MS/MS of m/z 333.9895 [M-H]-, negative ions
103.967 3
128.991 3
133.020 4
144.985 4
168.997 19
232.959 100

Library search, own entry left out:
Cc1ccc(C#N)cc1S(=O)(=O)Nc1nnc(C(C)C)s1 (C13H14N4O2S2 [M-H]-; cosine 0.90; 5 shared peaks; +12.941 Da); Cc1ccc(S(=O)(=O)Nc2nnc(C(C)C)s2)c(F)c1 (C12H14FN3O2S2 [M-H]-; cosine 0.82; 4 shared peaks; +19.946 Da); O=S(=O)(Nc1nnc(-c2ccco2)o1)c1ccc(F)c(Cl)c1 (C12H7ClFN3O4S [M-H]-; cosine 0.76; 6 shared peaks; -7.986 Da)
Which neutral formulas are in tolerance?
C11H11ClFN3O2S2 (+0.8 ppm), C12H9F3NO3PS (-7.5 ppm), C15H7ClFNO5 (-8.7 ppm), C8H6F5N3O4S (-9.4 ppm); 94 CHNOPSFCl formulas within 10 ppm
MolecularFormula:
C11H11ClFN3O2S2
What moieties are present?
sulfonamide, benzene ring, aryl fluoride, aryl chloride
Write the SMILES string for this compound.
CC(C)c1nnc(NS(=O)(=O)c2cc(F)ccc2Cl)s1
Instrument:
Bruker timsTOF Pro 2
Which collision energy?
40 eV
Collision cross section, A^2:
168.6
